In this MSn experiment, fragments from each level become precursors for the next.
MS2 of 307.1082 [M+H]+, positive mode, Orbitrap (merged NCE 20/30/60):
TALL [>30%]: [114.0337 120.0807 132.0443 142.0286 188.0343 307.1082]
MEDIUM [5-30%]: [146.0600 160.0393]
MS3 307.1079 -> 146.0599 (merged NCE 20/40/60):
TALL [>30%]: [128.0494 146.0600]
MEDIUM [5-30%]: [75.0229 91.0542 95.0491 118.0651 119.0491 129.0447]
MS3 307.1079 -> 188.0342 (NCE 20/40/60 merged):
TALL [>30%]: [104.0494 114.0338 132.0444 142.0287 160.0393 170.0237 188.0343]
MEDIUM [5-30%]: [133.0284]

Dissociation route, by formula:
C18H15N2O3+ -(C9H7NO2)-> C9H8NO+
C18H15N2O3+ -(C8H9N)-> C10H6NO3+
Molecular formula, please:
C18H14N2O3
Name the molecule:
Tyrphostin AG 528
Structure, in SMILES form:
N#CC(=Cc1ccc(O)c(O)c1)C(=O)N1CCc2ccccc21
